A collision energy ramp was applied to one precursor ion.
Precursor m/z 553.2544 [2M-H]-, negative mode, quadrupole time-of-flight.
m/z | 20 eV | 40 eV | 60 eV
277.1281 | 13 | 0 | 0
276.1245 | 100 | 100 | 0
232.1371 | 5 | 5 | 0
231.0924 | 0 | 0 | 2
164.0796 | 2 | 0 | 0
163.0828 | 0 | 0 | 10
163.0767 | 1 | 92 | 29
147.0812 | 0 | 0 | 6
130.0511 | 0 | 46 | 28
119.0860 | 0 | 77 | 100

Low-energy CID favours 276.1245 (C15H18NO4-), whereas high-energy CID favours 119.0860 (C9H11-).
{"formula": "C15H19NO4", "smiles": "c1ccccc1C(CC)C(=O)N1CCOCC1C(=O)O"}
